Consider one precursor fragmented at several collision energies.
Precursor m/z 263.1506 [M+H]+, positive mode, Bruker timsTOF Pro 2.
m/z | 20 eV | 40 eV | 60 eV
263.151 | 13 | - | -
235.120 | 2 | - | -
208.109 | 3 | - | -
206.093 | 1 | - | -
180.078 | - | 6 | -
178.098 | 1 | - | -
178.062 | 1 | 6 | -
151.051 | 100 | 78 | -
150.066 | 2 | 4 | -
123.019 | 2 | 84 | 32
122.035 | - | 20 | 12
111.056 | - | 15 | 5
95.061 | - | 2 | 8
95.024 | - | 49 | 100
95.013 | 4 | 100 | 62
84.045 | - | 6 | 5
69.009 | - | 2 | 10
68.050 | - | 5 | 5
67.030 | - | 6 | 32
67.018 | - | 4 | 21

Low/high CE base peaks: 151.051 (C7H7N2O2+) / 95.024 (C4H3N2O+).
What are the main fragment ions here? 151.051 C7H7N2O2+, 123.019 C5H3N2O2+, 111.056 C5H7N2O+, 95.024 C4H3N2O+, 67.030 C3H3N2+, 67.018 C4H3O+
Elemental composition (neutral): C13H18N4O2
2D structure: CCN(CC(C)C#N)C(=O)c1ccc(=O)n(CC)n1
